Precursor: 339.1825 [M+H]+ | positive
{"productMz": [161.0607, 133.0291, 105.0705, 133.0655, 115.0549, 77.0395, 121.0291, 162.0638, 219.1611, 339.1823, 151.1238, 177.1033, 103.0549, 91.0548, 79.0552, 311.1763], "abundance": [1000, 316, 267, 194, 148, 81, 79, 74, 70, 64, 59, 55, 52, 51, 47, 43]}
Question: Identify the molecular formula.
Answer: C19H22N4O2
Question: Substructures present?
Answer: amide, benzene ring, pyrrolidine
Question: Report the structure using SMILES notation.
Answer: C=CCOc1ccccc1C(=O)N1CCC(n2cc(C3CC3)nn2)C1
Question: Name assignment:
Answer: 4-cyclopropyl-1-{1-[2-(prop-2-en-1-yloxy)benzoyl]pyrrolidin-3-yl}-1H-1,2,3-triazole
Question: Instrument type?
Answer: Bruker timsTOF Pro 2
Question: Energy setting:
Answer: stepped 20/40/60 eV
Question: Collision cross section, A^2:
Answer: 176.8
